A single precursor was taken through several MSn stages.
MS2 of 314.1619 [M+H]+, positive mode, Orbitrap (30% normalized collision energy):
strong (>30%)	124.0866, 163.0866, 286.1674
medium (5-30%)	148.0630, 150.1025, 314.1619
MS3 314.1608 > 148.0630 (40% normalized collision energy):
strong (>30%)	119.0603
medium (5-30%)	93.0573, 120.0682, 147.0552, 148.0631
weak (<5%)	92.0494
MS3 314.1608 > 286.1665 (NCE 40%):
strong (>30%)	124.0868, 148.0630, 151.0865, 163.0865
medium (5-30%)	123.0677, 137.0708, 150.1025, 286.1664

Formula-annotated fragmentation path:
C16H20N5O2+ -(C8H12N3O)-> C8H8N2O+
C16H20N5O2+ -(CO)-> C15H20N5O+
From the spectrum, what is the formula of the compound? C16H19N5O2
Assigned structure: n1c(C)cc(C)nc1N1CCN(c2ccnc(OC)c2)C(=O)C1
Record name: 4-(4,6-Dimethylpyrimidin-2-yl)-1-(2-methoxypyridin-4-yl)piperazin-2-one
